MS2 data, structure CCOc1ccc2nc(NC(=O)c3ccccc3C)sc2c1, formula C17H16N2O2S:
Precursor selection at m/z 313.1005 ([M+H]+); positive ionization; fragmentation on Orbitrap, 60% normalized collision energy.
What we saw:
mass         rel_int      ion
119.0488     100          C8H7O+
91.0538      93           C7H7+
109.0644     24
107.0488     4            C7H7O+
65.0382      3
